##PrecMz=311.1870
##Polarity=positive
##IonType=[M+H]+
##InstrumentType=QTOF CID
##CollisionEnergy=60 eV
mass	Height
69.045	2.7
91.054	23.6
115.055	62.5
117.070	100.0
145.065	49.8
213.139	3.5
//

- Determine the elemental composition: C18H22N4O
- Assigned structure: C1CN(C(=O)c2cccc3c2CCC3)CC(c2ncc[nH]2)N1C
